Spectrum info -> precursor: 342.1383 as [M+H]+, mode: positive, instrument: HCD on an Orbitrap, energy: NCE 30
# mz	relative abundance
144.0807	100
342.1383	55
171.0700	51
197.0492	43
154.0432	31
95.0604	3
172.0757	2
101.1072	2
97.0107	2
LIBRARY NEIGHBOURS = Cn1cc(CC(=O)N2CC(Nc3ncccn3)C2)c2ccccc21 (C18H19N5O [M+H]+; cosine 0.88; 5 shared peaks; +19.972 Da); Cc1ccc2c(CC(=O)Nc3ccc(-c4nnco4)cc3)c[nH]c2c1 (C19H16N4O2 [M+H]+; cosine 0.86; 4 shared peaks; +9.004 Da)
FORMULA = C17H19N5OS
FRAGMENTS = 197.0492 C7H9N4OS+, 171.0700 C6H11N4S+, 154.0432 C6H8N3S+, 144.0807 C10H10N+, 95.0604 C5H7N2+
SMILES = Cc1nnc(N2CC(NC(=O)Cc3cn(C)c4ccccc34)C2)s1
NAME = N-[1-(5-methyl-1,3,4-thiadiazol-2-yl)azetidin-3-yl]-2-(1-methyl-1H-indol-3-yl)acetamide
